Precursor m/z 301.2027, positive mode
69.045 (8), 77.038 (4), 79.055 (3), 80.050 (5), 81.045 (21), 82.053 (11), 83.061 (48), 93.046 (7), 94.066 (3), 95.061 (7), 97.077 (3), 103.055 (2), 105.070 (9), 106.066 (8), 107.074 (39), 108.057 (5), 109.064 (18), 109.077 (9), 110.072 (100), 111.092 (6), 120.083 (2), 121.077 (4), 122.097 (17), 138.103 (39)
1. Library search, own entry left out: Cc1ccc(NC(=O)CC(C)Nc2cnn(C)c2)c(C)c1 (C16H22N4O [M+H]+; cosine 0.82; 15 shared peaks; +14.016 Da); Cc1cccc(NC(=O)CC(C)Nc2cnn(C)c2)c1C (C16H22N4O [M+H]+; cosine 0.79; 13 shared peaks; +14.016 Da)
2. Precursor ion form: [M+H]+
3. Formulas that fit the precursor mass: C17H24N4O (+1.4 ppm), C15H29N2O2P (-4.1 ppm), C11H26F2N4O3 (-6.2 ppm), C14H28N4OS (-9.9 ppm); 11 CHNOPSFCl formulas within 10 ppm
4. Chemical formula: C17H24N4O
5. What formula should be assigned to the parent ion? C17H25N4O+
6. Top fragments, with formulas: 138.103 C7H12N3+, 122.097 C8H12N+, 110.072 C5H8N3+, 107.074 C7H9N+, 105.070 C8H9+, 83.061 C4H7N2+, 82.053 C4H6N2+, 81.045 C4H5N2+
7. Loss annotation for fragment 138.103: C10H13NO
8. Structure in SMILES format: CCn1cc(NC(C)CC(=O)Nc2cccc(C)c2C)cn1
9. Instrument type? Bruker timsTOF Pro 2
10. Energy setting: 60 eV
11. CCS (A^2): 178.3
